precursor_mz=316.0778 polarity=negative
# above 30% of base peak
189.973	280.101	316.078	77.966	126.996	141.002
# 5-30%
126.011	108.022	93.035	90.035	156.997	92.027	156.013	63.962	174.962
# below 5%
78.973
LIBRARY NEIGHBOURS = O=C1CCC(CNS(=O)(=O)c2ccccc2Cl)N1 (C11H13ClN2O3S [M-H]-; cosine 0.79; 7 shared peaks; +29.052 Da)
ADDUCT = [M-H]-
NEUTRAL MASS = 317.0852
CANDIDATE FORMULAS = C14H20ClNO3S (-0.5 ppm), C10H10F3N7O2 (+0.8 ppm), C15H15F4NS (-3.3 ppm), C17H13F2NO3 (-4.0 ppm), C9H15ClF3N5O2 (-4.9 ppm); 31 CHNOPSFCl formulas within 5 ppm
FORMULA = C14H20ClNO3S
FRAGMENTS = 280.101 C14H18NO3S-, 189.973 C6H5ClNO2S-, 77.966 NO2S-
NEUTRAL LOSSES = ClH (hydrogen chloride) to 280.101
SMILES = O=S(=O)(NCC(O)C1CCCCC1)c1ccccc1Cl
INSTRUMENT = Orbitrap ID-X, MSn scans merged into one pseudo-MS2
COLLISION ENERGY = stepped or merged NCE 20/30/40/60
